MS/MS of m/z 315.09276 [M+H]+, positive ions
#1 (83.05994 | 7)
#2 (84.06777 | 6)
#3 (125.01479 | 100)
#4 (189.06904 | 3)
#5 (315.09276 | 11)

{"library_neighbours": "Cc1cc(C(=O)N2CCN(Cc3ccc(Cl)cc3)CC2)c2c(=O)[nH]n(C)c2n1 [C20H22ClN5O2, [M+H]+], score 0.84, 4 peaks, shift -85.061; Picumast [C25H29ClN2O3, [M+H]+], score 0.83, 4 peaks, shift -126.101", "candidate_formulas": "C14H19ClN2O2S (-0.3 ppm), C11H22O6S2 (-0.9 ppm), C12H13ClF2N6 (-1.1 ppm), C9H16F2N4O4S (-1.7 ppm), C15H11F5N2 (+4.0 ppm); 32 CHNOPSFCl formulas within 5 ppm", "formula": "C14H19ClN2O2S", "rdbe": "6", "smiles": "c1(Cl)ccc(CN2CCN(S(=O)(=O)C3CC3)CC2)cc1", "instrument": "Orbitrap ID-X", "collision_energy": "NCE 30%"}
